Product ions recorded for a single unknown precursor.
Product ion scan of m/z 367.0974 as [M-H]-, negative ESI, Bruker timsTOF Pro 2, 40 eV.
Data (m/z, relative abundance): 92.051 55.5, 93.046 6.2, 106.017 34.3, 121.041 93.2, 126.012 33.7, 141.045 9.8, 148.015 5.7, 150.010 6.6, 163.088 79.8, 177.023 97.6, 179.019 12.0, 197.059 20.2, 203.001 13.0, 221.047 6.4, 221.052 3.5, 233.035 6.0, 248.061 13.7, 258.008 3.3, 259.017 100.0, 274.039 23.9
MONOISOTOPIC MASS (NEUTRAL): 368.1040
State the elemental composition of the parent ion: C19H16ClN4O2-
Q: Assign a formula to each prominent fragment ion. 274.039 C13H9ClN3O2-, 259.017 C12H6ClN3O2-, 248.061 C12H11ClN3O-, 203.001 C10H4ClN2O-, 177.023 C9H6ClN2-, 163.088 C9H11N2O-, 121.041 C6H5N2O-, 92.051 C6H6N-
Which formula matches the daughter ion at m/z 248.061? C12H11ClN3O-
Loss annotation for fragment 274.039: C6H7N
What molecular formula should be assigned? C19H17ClN4O2
Anyone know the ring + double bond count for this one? 13
List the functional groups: amide, benzene ring, pyrazole, aryl chloride
SMILES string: CN(CC(=O)Nc1ccccc1)C(=O)c1cnn(-c2cccc(Cl)c2)c1
